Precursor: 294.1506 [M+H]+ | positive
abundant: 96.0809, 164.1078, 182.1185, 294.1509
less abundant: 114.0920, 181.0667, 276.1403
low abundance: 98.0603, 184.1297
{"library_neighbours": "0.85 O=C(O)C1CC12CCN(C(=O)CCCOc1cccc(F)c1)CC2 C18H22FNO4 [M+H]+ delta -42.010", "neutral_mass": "293.1427", "candidate_formulas": "C16H20FNO3 (+2.1 ppm), C16H23NO2S (-5.5 ppm), C9H23N7S2 (-7.9 ppm); 18 CHNOPSFCl formulas within 10 ppm", "formula": "C16H20FNO3", "precursor_ion": "C16H21FNO3+", "fragments": "181.0667 C10H10FO2+, 114.0920 C6H12NO+, 96.0809 C6H10N+", "smiles": "O=C(CCCOc1ccccc1F)N1CC(O)C2(CC2)C1", "instrument": "Bruker timsTOF Pro 2", "collision_energy": "20 eV", "ccs": "169.1"}
